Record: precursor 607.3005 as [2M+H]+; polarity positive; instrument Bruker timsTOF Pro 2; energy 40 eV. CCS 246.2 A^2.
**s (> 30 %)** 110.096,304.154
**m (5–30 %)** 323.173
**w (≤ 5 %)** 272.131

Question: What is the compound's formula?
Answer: C17H21NO4
Question: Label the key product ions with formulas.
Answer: 304.154 C17H22NO4+, 272.131 C16H18NO3+, 110.096 C7H12N+
Question: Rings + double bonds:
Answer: 8
Question: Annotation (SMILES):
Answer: COC1CC(NC(=O)Cc2cccc(C(=O)O)c2)C12CCC2
Question: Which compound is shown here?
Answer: 3-[({3-methoxyspiro[3.3]heptan-1-yl}carbamoyl)methyl]benzoic acid
